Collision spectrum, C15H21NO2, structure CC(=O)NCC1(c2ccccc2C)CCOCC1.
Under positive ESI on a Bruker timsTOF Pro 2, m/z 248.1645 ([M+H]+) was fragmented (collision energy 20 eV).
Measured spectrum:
79.0546 (2%)
84.0812 (12%)
96.0813 (5%)
97.0651 (38%)
105.0703 (44%)
114.0921 (12%)
119.0859 (3%)
126.0917 (20%)
128.0623 (5%)
129.0702 (9%)
138.0913 (2%)
143.0862 (100%)
145.1024 (29%)
156.0997 (29%)
159.1175 (14%)
171.1175 (70%)
189.1282 (5%)
206.1546 (4%)
248.1651 (38%)
